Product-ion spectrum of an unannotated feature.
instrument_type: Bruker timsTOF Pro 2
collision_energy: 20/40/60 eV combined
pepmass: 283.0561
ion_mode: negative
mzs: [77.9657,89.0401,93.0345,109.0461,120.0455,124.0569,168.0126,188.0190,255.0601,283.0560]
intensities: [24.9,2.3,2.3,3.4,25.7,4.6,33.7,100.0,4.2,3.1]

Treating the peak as [M-H]- leaves a neutral of 283.0561 + 1.0073 = 284.0634 Da.
Filtering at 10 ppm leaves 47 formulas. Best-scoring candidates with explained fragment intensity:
C12H13FN2O3S +1.0 ppm, 100%
C9H14F2N2O4S -3.0 ppm, 100%
C15H12N2O2S +5.0 ppm, 98%
C8H12F3N4O2P -5.7 ppm, 100%
C12H16N2O2S2 -6.8 ppm, 100%
Tie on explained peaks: C12H13FN2O3S vs C12H16N2O2S2. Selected C12H13FN2O3S at +1.0 ppm, RDBE 7.
Here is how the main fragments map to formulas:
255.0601 C11H12FN2O2S-, loss of carbon monoxide (CO)
188.0190 C7H7FNO2S-, loss of C5H5NO
168.0126 C7H6NO2S-, loss of C5H6FNO
109.0461 C7H6F-, loss of C5H6N2O3S
77.9657 NO2S-, loss of C12H12FNO
Which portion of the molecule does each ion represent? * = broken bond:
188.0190 *NS(=O)(=O)c1c(C)cccc1F
168.0126 *NS(=O)(=O)c1c(*)cccc1C
109.0461 *c1c(C)cccc1F
77.9657 *NS(*)(=O)=O
Pretty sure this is Cc1cccc(F)c1S(=O)(=O)NCCc1cnoc1 - formula checks out as C12H13FN2O3S.
